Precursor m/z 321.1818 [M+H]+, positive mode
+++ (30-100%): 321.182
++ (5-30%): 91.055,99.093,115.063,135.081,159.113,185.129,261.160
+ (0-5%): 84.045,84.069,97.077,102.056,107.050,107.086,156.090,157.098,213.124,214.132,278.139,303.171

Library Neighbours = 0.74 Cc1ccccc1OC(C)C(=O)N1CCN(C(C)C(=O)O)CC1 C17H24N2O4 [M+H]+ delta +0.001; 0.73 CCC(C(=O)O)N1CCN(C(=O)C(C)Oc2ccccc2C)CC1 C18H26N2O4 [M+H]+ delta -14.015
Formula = C17H24N2O4
Fragments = 261.160 C15H21N2O2+, 159.113 C7H15N2O2+, 135.081 C9H11O+, 115.063 C5H9NO2+, 91.055 C7H7+
Rdbe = 7
Smiles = Cc1ccccc1OC(C)C(=O)N1CCN(CCC(=O)O)CC1
Instrument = Bruker timsTOF Pro 2
Collision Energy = stepped 20/40/60 eV
